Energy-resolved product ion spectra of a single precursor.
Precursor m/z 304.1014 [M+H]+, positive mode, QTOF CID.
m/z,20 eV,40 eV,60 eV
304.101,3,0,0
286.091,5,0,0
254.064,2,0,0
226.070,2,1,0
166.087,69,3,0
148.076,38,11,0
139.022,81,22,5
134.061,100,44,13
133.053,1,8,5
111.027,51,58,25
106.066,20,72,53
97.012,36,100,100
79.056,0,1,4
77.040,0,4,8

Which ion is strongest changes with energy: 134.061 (C8H8NO+) at the low end, 97.012 (C5H5S+) at the high end.
Main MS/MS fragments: 166.087 C9H12NO2+; 148.076 C9H10NO+; 139.022 C7H7OS+; 134.061 C8H8NO+; 111.027 C6H7S+; 106.066 C7H8N+; 97.012 C5H5S+. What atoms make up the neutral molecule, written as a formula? C16H17NO3S. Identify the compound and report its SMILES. COC(=O)Cc1ccccc1NC(=O)CCc1ccsc1.
